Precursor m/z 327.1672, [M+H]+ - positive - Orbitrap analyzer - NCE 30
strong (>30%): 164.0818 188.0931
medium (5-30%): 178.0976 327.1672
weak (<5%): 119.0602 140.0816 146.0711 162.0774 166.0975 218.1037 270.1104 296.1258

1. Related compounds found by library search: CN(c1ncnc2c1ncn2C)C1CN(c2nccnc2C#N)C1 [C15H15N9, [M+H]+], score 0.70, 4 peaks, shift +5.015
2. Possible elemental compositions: C7H19F5N8O (-0.8 ppm), C15H18N8O (-1.3 ppm), C12H27FN4OS2 (-3.4 ppm), C19H25ClF2 (-4.2 ppm); 19 CHNOPSFCl formulas within 5 ppm
3. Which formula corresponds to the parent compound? C15H18N8O
4. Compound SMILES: Cc1nnc2ccc(N3CC(N(C)c4nccn(C)c4=O)C3)nn12
